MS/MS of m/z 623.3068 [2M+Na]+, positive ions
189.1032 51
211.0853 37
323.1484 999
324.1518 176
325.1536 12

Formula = C16H20N4O2
Precursor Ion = C32H40N8NaO4+
Smiles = CCCc1nc(CN2CC(C)C(=O)Nc3ccccc32)no1
Instrument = Bruker timsTOF Pro 2
Collision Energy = 20 eV
Ccs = 236.9
